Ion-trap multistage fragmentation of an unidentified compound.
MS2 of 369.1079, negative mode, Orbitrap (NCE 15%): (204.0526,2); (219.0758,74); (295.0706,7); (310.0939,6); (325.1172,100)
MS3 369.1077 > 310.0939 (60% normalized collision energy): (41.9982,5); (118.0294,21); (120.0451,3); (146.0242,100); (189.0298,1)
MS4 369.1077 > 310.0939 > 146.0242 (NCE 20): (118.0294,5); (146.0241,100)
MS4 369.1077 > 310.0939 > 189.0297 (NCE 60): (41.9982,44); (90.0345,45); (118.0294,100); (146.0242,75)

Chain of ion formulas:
C19H17N2O6- -(C2H3O2)-> C17H14N2O4- -(C9H10NO2)-> C8H4NO2-
Adduct	[M-H]-
Formula	C19H18N2O6
Smiles	COc1ccc(OC)c2[nH]c(C(=O)NC(C(=O)O)c3ccc(O)cc3)cc12
